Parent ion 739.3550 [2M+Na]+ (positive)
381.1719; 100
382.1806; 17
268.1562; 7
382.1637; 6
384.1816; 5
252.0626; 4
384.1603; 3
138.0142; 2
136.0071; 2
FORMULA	C19H26N4OS
FRAGMENTS	381.1719 C19H26N4NaOS+
SMILES	c1ccc(C(=O)NC2CCCN(CC)C2)cc1CSc1nccn1C
NAME	N-(1-ethylpiperidin-3-yl)-3-{[(1-methyl-1H-imidazol-2-yl)sulfanyl]methyl}benzamide
INSTRUMENT	Bruker timsTOF Pro 2
COLLISION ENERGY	60 eV
CCS	278.0
